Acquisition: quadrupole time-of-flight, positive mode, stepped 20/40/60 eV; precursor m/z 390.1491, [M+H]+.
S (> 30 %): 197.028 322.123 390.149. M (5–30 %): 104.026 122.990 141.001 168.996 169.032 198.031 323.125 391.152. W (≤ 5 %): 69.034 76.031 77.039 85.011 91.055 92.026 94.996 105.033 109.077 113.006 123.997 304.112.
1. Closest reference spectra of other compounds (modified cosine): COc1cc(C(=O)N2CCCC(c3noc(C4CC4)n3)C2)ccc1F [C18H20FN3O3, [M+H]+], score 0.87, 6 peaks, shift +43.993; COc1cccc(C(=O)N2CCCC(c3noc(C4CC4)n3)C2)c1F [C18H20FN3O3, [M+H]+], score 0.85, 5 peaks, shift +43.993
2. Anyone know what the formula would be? C19H23N3O4S
3. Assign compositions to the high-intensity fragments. 322.123 C15H20N3O3S+; 197.028 C9H9O3S+; 169.032 C8H9O2S+; 168.996 C7H5O3S+; 141.001 C6H5O2S+; 122.990 C6H3OS+; 113.006 C5H5OS+
4. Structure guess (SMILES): CCS(=O)(=O)c1cccc(C(=O)N2CCCC(c3noc(C4CC4)n3)C2)c1
5. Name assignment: 3-(5-cyclopropyl-1,2,4-oxadiazol-3-yl)-1-[3-(ethanesulfonyl)benzoyl]piperidine
